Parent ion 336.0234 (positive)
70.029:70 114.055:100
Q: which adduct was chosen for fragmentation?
[M+H]+
What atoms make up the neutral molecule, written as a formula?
C15H14BrNO3
Equivalents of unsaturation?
9
Structural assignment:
O=C(Oc1ccc(Br)c2ccccc12)N1CCOCC1
Instrument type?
Bruker timsTOF Pro 2
Energy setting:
40 eV
Collision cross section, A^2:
166.0
